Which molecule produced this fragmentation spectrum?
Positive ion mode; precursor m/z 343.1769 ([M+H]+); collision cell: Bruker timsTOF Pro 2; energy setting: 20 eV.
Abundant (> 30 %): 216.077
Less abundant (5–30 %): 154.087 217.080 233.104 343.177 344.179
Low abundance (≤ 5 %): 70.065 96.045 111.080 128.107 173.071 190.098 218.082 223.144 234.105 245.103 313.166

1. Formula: C18H22N4O3
2. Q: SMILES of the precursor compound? N#Cc1ccc(OC2CCN(C(=O)NC3CC34CCOCC4)C2)nc1
